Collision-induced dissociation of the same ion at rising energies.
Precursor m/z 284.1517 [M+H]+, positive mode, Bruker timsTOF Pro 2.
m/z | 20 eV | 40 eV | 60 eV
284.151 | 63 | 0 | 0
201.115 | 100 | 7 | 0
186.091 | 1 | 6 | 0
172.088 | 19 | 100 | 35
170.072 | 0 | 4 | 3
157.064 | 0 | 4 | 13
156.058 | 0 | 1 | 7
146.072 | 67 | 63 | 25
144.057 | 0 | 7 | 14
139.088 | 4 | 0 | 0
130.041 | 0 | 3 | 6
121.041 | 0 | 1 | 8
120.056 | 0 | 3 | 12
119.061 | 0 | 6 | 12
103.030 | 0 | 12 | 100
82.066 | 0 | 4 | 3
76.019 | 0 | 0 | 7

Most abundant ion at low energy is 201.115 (C11H13N4+); at high energy it is 103.030 (C6H3N2+).
1. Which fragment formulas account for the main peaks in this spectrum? 201.115 C11H13N4+, 172.088 C10H10N3+, 146.072 C8H8N3+, 144.057 C8H6N3+, 120.056 C6H6N3+, 119.061 C7H7N2+, 103.030 C6H3N2+
2. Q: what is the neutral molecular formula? C15H17N5O
3. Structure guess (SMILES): Cc1cc(CN2CCN(c3ccc(C#N)cn3)CC2)no1
